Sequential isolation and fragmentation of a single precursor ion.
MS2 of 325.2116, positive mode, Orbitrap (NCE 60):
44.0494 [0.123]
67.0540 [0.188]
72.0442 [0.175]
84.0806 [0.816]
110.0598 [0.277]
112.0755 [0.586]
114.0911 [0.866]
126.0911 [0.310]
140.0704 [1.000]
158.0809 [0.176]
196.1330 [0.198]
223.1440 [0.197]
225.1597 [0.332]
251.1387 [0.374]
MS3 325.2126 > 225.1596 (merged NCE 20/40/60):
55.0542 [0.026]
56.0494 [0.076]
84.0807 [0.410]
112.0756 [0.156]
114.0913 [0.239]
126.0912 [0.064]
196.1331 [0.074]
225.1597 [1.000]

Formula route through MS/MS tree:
C17H29N2O4+ -(C5H8O2)-> C12H21N2O2+
Q: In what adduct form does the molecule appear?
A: [M+H]+
Q: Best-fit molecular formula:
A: C17H28N2O4
Q: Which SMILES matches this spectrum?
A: CC(C)(C)OC(=O)N1CCCC(C(=O)N2CC3COCC3C2)C1
